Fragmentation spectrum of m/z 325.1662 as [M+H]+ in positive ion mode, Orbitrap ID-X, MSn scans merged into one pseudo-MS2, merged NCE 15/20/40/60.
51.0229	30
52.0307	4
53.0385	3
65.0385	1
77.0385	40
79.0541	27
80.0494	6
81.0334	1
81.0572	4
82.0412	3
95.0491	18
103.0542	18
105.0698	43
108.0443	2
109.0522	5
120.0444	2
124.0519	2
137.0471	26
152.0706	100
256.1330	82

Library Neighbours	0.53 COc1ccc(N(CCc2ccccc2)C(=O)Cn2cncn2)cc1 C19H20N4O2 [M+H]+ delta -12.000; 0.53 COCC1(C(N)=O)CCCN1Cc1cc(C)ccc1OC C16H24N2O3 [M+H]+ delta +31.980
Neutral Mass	324.1586
Candidate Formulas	C18H20N4O2 (+0.9 ppm), C15H29FO2S2 (-1.2 ppm), C11H20N10S (-1.2 ppm), C18H28OS2 (+2.4 ppm), C13H21ClN8 (+3.6 ppm); 17 CHNOPSFCl formulas within 5 ppm
Formula	C18H20N4O2
Fragments	256.1330 C16H18NO2+; 152.0706 C8H10NO2+; 105.0698 C8H9+; 103.0542 C8H7+; 95.0491 C6H7O+; 79.0541 C6H7+; 77.0385 C6H5+
Diagnostic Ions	77.0385 = phenyl
Rdbe	11
Smiles	COc1cc(CNn2cnnc2)ccc1OCCc1ccccc1
